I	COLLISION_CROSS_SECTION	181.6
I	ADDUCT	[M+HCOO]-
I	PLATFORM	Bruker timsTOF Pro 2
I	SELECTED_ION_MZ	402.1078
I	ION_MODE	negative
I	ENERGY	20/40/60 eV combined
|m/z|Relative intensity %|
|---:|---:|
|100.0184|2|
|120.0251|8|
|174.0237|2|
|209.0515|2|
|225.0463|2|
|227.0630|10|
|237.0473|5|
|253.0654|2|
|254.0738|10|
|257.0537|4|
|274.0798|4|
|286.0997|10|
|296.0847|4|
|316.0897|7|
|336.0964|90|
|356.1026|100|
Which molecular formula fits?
C16H15F4N3O2
Structural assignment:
CC(=O)NC1CCC(C(F)(F)F)N(C(=O)c2ccc(F)c(C#N)c2)C1
